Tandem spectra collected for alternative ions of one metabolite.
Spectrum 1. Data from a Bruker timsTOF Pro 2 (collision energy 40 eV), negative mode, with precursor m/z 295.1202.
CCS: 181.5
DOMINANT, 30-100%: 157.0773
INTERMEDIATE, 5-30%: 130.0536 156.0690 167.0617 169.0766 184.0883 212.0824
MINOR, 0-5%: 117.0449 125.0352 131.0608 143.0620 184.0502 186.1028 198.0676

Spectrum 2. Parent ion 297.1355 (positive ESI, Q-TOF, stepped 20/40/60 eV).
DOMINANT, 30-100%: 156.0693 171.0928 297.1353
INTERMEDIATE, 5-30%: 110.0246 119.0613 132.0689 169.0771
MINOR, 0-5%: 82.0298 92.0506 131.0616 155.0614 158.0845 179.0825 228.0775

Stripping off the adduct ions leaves 296.1275 from 295.1202 as [M-H]-, 296.1282 from 297.1355 as [M+H]+.
1. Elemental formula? C16H16N4O2
2. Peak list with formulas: from the [M+H]+ precursor, 171.0928 C11H11N2+; 169.0771 C11H9N2+; 156.0693 C10H8N2+; 119.0613 C7H7N2+; 110.0246 C5H4NO2+
3. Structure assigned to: 2-[1-(3-methyl-1,2-oxazole-5-carbonyl)pyrrolidin-2-yl]-1H-1,3-benzodiazole
4. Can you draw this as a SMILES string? Cc1cc(C(=O)N2CCCC2c2nc3ccccc3[nH]2)on1
